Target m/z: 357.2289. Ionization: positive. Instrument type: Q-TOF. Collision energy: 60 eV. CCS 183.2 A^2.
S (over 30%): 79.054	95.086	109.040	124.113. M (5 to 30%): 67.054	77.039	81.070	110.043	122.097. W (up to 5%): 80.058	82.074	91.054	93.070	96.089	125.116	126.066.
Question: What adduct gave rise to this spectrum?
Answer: [M+H]+
Question: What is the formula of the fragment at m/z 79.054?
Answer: C6H7+
Question: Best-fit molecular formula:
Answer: C20H28N4O2
Question: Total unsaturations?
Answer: 9
Question: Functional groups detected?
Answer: amide, pyrrolidine, pyrazole
Question: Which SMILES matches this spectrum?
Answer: Cn1ccc(C(=O)NC2CCCC3CN(C(=O)C4CC45CCC5)CC32)n1
